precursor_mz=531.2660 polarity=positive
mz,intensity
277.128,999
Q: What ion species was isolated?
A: [2M+Na]+
Q: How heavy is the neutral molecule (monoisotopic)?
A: 254.1379
Q: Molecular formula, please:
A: C11H18N4O3
Q: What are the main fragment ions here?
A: 277.128 C11H18N4NaO3+
Q: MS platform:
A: Bruker timsTOF Pro 2
Q: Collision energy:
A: 20/40/60 eV combined
Q: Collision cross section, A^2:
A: 224.8
